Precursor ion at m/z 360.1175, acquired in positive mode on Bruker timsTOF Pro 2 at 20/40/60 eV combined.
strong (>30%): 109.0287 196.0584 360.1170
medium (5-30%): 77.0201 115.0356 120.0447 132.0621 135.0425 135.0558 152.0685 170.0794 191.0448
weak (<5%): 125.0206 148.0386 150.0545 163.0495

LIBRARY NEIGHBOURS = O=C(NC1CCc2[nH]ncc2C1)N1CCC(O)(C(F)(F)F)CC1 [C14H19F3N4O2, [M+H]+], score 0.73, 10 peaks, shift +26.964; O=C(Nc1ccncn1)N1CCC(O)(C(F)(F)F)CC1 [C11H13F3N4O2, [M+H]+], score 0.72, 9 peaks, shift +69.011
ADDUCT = [M+H]+
NEUTRAL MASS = 359.1093
FORMULA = C15H16F3N3O4
FRAGMENTS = 196.0584 C7H9F3NO2+; 191.0448 C9H7N2O3+; 109.0287 C6H5O2+
SMILES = c1c(NC(=O)N2CCC(O)(C(F)(F)F)CC2)noc1-c1ccoc1C
NAME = 4-hydroxy-N-[5-(2-methylfuran-3-yl)-1,2-oxazol-3-yl]-4-(trifluoromethyl)piperidine-1-carboxamide
